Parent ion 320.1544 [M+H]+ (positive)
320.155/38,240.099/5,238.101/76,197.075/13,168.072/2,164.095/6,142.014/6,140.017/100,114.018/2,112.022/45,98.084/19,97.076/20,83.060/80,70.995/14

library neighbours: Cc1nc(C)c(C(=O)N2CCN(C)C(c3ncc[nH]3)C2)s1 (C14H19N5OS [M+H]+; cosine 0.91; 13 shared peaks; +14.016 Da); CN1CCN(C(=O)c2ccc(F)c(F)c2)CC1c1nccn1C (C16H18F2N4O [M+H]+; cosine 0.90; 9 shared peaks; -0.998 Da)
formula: C15H21N5OS
fragments: 238.101 C11H16N3OS+, 140.017 C6H6NOS+, 83.060 C4H7N2+
smiles: Cc1nc(C)c(C(=O)N2CCN(C)C(c3nccn3C)C2)s1
name: 4-(2,4-dimethyl-1,3-thiazole-5-carbonyl)-1-methyl-2-(1-methyl-1H-imidazol-2-yl)piperazine
instrument: Bruker timsTOF Pro 2
collision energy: stepped 20/40/60 eV
ccs: 172.6
